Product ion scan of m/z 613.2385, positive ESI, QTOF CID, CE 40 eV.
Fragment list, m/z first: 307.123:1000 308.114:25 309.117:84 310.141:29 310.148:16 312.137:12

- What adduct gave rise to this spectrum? [2M+H]+
- What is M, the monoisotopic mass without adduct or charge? 306.1150
- Formula: C14H18N4O2S
